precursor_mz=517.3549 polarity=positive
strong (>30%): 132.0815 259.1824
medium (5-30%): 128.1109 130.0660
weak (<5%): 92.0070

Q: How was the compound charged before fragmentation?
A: [2M+H]+
Q: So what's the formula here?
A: C16H22N2O
Q: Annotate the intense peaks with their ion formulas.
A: 259.1824 C16H23N2O+, 132.0815 C9H10N+, 130.0660 C9H8N+
Q: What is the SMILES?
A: CC(CC1CC1)NC(=O)C1Cc2ccccc2CN1
Q: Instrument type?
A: Bruker timsTOF Pro 2
Q: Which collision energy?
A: 40 eV
Q: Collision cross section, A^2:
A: 230.6
